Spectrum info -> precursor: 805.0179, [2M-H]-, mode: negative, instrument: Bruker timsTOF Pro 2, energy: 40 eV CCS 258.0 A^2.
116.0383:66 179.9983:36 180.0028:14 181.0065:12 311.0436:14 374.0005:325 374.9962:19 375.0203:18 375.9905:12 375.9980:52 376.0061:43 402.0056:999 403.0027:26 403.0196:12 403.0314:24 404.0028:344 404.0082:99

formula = C14H9ClF3N5O2S
smiles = n1cn(-c2cccc(S(=O)(=O)Nc3ccc(Cl)c(C(F)(F)F)c3)c2)nn1
